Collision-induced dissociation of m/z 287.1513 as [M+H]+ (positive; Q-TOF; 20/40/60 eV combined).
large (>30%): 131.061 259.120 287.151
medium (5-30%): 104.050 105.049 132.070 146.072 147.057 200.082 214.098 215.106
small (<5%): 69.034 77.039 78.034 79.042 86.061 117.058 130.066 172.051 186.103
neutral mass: 286.1430
neutral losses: C2H4 (ethylene) to 259.120
formula: C15H18N4O2
smiles: c1cnccc1C1(c2noc(C(C)(C)C(N)=O)n2)CCC1
name: 2-methyl-2-{3-[1-(pyridin-4-yl)cyclobutyl]-1,2,4-oxadiazol-5-yl}propanamide
